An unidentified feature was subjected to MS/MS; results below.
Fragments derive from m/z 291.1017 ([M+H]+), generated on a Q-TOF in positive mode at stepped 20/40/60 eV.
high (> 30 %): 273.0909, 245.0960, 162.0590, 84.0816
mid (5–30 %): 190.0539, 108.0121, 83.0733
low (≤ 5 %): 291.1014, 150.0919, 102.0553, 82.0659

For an [M+H]+ ion, the uncharged species has mass 291.1017 - 1.0073 = 290.0944 Da.
Formula: C11H18N2O5S, +2.7 ppm, RDBE 4 (one of 45 candidates at 10 ppm).
Top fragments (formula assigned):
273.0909 C11H17N2O4S+, loss of water (H2O)
245.0960 C10H17N2O3S+, loss of formic acid (or H2O + CO) (CH2O2)
190.0539 C7H12NO3S+, loss of C4H7NO2
162.0590 C6H12NO2S+, loss of C5H7NO3
84.0816 C5H10N+, loss of C6H9NO5S; tetrahydropyridinium (piperidine type)
Matched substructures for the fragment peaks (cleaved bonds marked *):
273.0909 *C(=O)C1(NC(=O)C2CCCN(S(C)(=O)=O)C2)CC1
245.0960 *C1(NC(=O)C2CCCN(S(C)(=O)=O)C2)CC1
190.0539 *C(=O)C1CCCN(S(C)(=O)=O)C1
162.0590 *C1CCCN(S(C)(=O)=O)C1
Identified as CS(=O)(=O)N1CCCC(C(=O)NC2(C(=O)O)CC2)C1 (molecular formula C11H18N2O5S).
